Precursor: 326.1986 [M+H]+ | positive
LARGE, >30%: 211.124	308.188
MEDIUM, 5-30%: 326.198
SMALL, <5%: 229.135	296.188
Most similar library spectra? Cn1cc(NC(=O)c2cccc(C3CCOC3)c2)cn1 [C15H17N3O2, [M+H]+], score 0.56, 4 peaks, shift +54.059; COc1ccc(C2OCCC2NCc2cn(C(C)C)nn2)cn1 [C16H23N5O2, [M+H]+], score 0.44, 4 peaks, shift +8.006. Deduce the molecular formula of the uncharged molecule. C18H23N5O. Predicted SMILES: Cc1nc(C)n(CC2CCCN(c3ccc(C#N)cc3CO)C2)n1. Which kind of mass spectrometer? Bruker timsTOF Pro 2. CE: 20 eV. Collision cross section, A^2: 179.4.
